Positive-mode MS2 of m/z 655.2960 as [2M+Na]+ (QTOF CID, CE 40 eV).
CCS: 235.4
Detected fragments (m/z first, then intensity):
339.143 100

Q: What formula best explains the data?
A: C16H20N4O3
Q: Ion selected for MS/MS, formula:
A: C32H40N8NaO6+
Q: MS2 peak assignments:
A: 339.143 C16H20N4NaO3+
